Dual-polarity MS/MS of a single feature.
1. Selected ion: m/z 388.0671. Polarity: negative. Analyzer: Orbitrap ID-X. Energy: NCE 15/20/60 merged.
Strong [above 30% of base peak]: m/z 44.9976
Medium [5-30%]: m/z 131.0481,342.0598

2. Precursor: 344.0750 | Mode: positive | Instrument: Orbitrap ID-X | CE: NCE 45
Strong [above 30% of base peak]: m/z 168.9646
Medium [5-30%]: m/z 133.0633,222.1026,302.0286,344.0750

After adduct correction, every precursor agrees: 343.0689 from 388.0671 as [M+HCOO]-; 343.0677 from 344.0750 as [M+H]+.
1. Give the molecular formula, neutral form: C17H18BrN3
2. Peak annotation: from the [M+HCOO]- precursor, 342.0598 C17H17BrN3-
3. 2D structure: CCCn1c(CNc2ccc(Br)cc2)nc2ccccc21
